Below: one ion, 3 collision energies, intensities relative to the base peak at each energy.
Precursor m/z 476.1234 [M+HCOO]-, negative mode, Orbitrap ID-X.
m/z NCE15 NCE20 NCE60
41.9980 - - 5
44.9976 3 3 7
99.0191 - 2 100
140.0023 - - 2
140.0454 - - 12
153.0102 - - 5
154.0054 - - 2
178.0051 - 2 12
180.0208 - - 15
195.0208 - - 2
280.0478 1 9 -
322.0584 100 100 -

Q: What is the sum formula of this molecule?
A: C21H22ClN3O5
Q: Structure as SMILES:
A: O=C(CNC(=O)OCc1ccccc1)NCCN1Cc2cc(Cl)ccc2OCC1=O
